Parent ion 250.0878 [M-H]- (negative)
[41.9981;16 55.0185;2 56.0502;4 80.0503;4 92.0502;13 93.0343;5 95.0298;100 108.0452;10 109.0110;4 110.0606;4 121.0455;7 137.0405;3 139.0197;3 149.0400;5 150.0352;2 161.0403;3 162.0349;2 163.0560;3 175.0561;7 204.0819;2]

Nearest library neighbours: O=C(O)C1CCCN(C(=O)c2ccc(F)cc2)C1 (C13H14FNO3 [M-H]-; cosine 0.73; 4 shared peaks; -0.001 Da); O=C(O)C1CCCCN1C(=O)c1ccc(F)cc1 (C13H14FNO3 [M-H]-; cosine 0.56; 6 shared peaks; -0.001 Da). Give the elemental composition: C13H14FNO3. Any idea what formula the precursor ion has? C13H13FNO3-. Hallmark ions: 41.9981 = cyanate. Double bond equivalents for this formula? 7. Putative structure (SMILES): O=C(O)C1CCN(C(=O)c2ccc(F)cc2)CC1. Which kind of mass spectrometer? Orbitrap ID-X. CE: NCE 60.
